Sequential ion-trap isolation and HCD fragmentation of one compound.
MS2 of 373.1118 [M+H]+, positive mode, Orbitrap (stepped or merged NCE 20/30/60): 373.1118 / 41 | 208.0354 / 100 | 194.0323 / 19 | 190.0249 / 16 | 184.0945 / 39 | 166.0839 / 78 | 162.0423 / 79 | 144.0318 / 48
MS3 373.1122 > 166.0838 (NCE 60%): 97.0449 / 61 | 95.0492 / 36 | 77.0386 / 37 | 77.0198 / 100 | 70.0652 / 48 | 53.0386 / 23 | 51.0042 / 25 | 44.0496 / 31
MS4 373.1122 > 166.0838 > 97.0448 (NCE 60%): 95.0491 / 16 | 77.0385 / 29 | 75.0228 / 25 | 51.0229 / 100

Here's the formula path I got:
C15H16F3N4O4+ -(C8H5N3O4)-> C7H11F3N+
Question: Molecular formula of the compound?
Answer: C15H15F3N4O4
Question: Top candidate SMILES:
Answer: O=C(c1n[nH]c2ccc([N+](=O)[O-])cc12)N1CCC(C(F)(F)F)C(CO)C1
